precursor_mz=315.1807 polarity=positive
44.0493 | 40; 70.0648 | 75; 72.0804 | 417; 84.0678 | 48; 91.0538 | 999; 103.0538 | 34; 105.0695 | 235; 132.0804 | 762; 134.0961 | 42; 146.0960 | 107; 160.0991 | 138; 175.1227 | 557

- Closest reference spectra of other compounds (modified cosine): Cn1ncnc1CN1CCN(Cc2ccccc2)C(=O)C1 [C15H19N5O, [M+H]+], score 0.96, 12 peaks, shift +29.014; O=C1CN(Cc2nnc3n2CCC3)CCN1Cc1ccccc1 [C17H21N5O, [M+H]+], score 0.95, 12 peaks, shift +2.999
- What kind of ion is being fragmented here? [M+H]+
- What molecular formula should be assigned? C17H22N4O2
- Label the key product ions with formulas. 175.1227 C11H15N2+, 160.0991 C10H12N2+, 146.0960 C10H12N+, 132.0804 C9H10N+, 105.0695 C8H9+, 91.0538 C7H7+, 72.0804 C4H10N+, 70.0648 C4H8N+
- Name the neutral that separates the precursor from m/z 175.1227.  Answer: C6H8N2O2
- Notable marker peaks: 91.0538 = benzyl/tropylium
- Annotation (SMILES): CC(C)c1noc(CN2CCN(Cc3ccccc3)C(=O)C2)n1
- Instrument: Orbitrap ID-X
- Energy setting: NCE 60
